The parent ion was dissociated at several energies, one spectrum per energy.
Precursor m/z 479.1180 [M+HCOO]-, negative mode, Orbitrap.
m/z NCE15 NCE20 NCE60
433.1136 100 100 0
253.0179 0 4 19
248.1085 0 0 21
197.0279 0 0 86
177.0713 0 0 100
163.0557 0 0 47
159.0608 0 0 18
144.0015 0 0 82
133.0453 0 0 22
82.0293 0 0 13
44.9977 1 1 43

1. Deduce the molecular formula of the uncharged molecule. C22H21ClF2N2O3
2. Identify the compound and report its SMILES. C1(C(=O)NC2CCN(c3ccc(Cl)c(F)c3)C2=O)(c2ccc(F)cc2)CCOCC1
